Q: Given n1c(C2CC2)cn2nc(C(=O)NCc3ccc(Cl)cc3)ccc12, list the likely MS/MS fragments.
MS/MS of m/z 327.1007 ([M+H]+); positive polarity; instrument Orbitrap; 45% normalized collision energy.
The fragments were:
327.1005 <12>,
160.0867 <35>,
132.0554 <10>,
125.0150 <100>,
82.0650 <6>
